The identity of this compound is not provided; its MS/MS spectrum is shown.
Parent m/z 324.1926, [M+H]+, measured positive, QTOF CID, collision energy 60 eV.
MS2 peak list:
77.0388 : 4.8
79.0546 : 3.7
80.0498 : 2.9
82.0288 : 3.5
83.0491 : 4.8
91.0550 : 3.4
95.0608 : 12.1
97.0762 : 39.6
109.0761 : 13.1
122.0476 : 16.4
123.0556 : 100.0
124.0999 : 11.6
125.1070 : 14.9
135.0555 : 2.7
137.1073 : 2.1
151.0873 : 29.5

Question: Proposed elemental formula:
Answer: C16H25N3O4
Question: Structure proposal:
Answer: OC(=O)C(CNC(=O)c1c(C)nn(CC)c1C)C1CCOCC1
Question: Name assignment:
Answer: 3-[(1-ethyl-3,5-dimethyl-1H-pyrazol-4-yl)formamido]-2-(oxan-4-yl)propanoic acid
